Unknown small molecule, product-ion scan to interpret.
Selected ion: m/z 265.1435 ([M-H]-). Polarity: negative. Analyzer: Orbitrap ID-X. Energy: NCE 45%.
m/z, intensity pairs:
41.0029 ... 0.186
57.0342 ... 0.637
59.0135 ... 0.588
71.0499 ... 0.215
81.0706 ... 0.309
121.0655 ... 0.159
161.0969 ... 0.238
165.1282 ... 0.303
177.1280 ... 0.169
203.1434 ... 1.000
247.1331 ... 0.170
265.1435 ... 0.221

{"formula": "C15H22O4", "class": "Alcohols and polyols", "smiles": "C1(C(=C)C(=O)O)CCC2(C)CCC(O)C2(C(C)=O)C1", "name": "Cyperanic acid", "main_family": "Asteraceae"}
